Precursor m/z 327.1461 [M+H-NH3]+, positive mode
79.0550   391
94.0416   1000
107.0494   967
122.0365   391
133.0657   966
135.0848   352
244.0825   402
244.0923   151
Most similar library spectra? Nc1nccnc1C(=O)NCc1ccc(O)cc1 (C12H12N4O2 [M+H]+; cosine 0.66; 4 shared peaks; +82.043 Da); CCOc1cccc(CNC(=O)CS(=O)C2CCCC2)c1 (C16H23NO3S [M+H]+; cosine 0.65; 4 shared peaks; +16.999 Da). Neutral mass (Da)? 343.1644. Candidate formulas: C17H21N5O3 (+2.7 ppm), C15H23F2N5S (+3.3 ppm), C11H22N9O2P (+5.7 ppm), C11H26ClN5O5 (+9.1 ppm), C15H20F3N5O (+9.8 ppm); 42 CHNOPSFCl formulas within 10 ppm. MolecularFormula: C17H21N5O3. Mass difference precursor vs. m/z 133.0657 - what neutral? C8H10N4O2. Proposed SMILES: c1(N)nccnc1C(=O)NCC(Cc1ccc(OCC)cc1)C(N)=O. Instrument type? Bruker timsTOF Pro 2. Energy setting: 40 eV. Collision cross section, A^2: 173.4.
